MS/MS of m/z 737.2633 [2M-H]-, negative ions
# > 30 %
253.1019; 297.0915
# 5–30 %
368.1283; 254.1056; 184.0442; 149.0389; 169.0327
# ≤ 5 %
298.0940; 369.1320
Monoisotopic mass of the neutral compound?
369.1358
Molecular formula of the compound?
C16H23N3O5S
Structural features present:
carboxylic acid; sulfonamide; urea; benzene ring; piperazine
Structure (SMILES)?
CCNC(=O)N1CCN(S(=O)(=O)c2cc(C(=O)O)cc(C)c2C)CC1
Which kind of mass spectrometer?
Bruker timsTOF Pro 2
CE:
60 eV
CCS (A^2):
265.3
